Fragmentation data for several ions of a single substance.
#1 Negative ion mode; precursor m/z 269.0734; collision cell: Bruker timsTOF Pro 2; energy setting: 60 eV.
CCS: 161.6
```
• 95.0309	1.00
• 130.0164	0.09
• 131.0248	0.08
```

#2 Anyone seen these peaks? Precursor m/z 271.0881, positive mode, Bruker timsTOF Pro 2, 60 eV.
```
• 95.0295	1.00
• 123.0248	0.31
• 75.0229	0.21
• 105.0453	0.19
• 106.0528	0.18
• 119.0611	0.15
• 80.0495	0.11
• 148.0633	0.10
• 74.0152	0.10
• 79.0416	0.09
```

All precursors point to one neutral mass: 270.0807 from 269.0734 as [M-H]-; 270.0808 from 271.0881 as [M+H]+.
{"formula": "C15H11FN2O2", "fragments": "from the [M+H]+ precursor, 148.0633 C8H8N2O+, 123.0248 C7H4FO+, 106.0528 C6H6N2+, 95.0295 C6H4F+, 75.0229 C6H3+", "smiles": "Cc1nc2ccc(NC(=O)c3ccc(F)cc3)cc2o1"}
